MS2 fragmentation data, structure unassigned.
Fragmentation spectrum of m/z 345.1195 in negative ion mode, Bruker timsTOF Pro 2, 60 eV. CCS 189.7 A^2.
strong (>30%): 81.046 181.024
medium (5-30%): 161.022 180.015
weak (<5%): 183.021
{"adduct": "[M-H]-", "neutral_mass": "346.1264", "formula": "C17H19FN4OS", "smiles": "Cc1c(F)ccc2sc(NC(=O)c3cnn(C(C)(C)C)c3C)nc12"}
